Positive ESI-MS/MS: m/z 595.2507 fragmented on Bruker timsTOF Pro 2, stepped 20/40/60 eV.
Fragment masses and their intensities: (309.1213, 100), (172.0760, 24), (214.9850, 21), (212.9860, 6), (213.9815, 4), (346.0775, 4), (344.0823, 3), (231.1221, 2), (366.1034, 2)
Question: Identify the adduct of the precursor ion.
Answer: [2M+Na]+
Question: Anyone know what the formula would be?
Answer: C16H18N2O3
Question: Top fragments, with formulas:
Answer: 309.1213 C16H18N2NaO3+, 172.0760 C11H10NO+
Question: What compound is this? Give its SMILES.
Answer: CCn1cc(C(=O)N2CCC(C(=O)O)C2)c2ccccc21
